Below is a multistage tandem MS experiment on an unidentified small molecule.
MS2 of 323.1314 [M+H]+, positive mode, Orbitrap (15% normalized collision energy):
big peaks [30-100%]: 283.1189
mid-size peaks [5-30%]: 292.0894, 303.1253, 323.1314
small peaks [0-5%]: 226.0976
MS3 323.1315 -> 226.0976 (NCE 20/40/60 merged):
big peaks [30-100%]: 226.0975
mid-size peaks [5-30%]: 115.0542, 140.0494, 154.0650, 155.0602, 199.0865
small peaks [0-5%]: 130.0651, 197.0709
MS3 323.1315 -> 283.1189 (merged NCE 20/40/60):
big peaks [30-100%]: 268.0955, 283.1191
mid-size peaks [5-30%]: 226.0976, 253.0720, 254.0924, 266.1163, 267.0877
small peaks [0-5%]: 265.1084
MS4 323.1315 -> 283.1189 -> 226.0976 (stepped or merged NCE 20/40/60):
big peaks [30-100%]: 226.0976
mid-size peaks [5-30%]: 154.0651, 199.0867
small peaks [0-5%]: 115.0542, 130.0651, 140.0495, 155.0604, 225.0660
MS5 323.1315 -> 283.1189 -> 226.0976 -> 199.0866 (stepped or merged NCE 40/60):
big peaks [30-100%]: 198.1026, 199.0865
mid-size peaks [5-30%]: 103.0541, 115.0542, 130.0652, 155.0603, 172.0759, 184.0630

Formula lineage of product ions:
C15H17F2N4O2+ -(C2H5F2NO)-> C13H12N3O+
C15H17F2N4O2+ -(F2H2)-> C15H15N4O2+ -(C2H3NO)-> C13H12N3O+ -(CHN)-> C12H11N2O+
What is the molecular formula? C15H16F2N4O2. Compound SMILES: CNC(=O)c1ccc(C)c(NC(=O)c2cn(C)nc2C(F)F)c1.
